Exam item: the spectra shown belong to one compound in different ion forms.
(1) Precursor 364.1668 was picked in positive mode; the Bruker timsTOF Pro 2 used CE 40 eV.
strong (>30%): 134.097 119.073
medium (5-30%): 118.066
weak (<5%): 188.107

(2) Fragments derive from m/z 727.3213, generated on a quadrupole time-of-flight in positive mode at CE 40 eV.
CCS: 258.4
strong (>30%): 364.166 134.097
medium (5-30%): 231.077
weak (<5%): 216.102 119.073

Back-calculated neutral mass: 363.1595 from 364.1668 as [M+H]+, 363.1570 from 727.3213 as [2M+H]+.
- What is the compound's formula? C21H21N3O3
- Assign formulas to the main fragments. from the [M+H]+ precursor, 134.097 C9H12N+; 119.073 C8H9N+; 118.066 C8H8N+
- Structure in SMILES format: CCc1ccccc1N1CC(C(=O)N2CC(=O)Nc3ccccc32)CC1=O
